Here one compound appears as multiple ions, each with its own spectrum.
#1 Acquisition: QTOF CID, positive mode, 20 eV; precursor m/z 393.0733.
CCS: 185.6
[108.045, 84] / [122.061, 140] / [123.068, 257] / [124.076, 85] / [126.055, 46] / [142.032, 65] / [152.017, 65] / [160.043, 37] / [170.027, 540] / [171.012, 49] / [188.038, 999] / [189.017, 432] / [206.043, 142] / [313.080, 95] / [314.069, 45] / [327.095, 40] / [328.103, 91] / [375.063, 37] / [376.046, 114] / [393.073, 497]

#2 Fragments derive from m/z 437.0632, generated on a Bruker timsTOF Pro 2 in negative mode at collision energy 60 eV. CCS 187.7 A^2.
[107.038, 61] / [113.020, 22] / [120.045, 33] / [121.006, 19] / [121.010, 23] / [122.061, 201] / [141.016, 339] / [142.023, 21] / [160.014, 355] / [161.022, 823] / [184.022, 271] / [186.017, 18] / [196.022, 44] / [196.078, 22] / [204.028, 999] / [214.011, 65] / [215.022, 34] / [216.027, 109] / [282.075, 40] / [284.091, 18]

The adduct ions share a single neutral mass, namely 392.0660 from 393.0733 as [M+H]+, 392.0650 from 437.0632 as [M+HCOO]-.
Anyone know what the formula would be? C15H15F3N2O5S. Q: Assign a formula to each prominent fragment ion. from the [M+HCOO]- precursor, 204.028 C8H5F3NO2-; 184.022 C8H4F2NO2-; 161.022 C7H4F3O-; 141.016 C7H3F2O-; 122.061 C7H8NO-. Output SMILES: NC(=O)C1CCS(=O)(=O)C12CN(C(=O)c1ccc(C(F)(F)F)c(O)c1)C2.
